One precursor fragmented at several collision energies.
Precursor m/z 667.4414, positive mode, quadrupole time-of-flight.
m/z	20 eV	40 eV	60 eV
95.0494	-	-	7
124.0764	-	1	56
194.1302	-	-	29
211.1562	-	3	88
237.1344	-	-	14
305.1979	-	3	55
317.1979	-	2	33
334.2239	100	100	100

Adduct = [2M+H]+
Fragments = 334.2239 C17H28N5O2+; 317.1979 C17H25N4O2+; 305.1979 C16H25N4O2+; 237.1344 C11H17N4O2+; 211.1562 C10H19N4O+; 194.1302 C10H16N3O+; 124.0764 C7H10NO+
Formula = C17H27N5O2
Smiles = Cn1c(CC2CCCCC2NC(=O)C=C2CCNCC2)n[nH]c1=O
